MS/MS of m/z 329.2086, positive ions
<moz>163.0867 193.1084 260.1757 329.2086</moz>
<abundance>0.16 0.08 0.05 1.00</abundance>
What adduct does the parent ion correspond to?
[M+H]+
Q: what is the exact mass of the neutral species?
328.2012
Empirical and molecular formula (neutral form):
C17H24N6O
Assigned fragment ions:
260.1757 C15H22N3O+, 193.1084 C9H13N4O+, 163.0867 C9H11N2O+
Candidate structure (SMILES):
C1CCc2c(nn(C)c2C(=O)N2CCCC(Cn3ccnn3)C2)C1
Any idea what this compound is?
2-methyl-3-{3-[(1H-1,2,3-triazol-1-yl)methyl]piperidine-1-carbonyl}-4,5,6,7-tetrahydro-2H-indazole
Instrument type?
Orbitrap ID-X
Energy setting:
15% (normalized)
